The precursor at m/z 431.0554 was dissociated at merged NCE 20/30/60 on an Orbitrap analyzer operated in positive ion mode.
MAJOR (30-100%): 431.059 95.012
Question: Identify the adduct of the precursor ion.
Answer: [M+H]+
Question: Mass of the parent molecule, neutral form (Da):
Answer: 430.0487
Question: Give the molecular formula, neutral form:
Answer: C21H16Cl2N2O4
Question: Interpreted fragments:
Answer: 95.012 C5H3O2+
Question: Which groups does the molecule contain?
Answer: amide, benzene ring, furan, aryl chloride
Question: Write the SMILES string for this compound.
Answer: O=C(COc1ccc(Cl)cc1Cl)Nc1ccc2c(c1)N(C(=O)c1ccco1)CC2
